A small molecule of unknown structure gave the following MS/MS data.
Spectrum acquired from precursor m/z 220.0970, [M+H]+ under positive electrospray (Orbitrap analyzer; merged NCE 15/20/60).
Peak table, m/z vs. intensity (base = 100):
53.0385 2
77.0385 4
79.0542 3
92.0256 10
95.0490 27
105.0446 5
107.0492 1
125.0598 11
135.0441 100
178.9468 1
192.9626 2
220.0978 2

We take [M+H]+, so the intact neutral weighs 220.0970 - 1.0073 = 219.0897 Da.
We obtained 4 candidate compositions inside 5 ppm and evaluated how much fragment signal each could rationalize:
C12H13NO3 +0.8 ppm, 95%
C9H14FNO4 -4.4 ppm, 26%
C7H14ClN5O +4.7 ppm, 79%
The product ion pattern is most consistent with C12H13NO3 (mass error +0.8 ppm, RDBE 7).
Assigned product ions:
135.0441 C8H7O2+, loss of C4H7NO; methylenedioxybenzyl or methoxybenzoyl
95.0490 C6H7O+, loss of C6H7NO2
92.0256 C6H4O+, loss of C6H10NO2
79.0542 C6H7+, loss of C6H7NO3
77.0385 C6H5+, loss of C6H9NO3; phenyl
Structural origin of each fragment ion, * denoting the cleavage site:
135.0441 *C(=O)c1ccc(OC)cc1
95.0490 *Oc1ccc(*)cc1
92.0256 *Oc1ccc(*)cc1
79.0542 *c1ccc(*)cc1
Class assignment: Benzene and substituted derivatives / Benzoic acids and derivatives
We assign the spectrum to aniracetam, formula C12H13NO3, SMILES COc1ccc(C(=O)N2CCCC2=O)cc1.
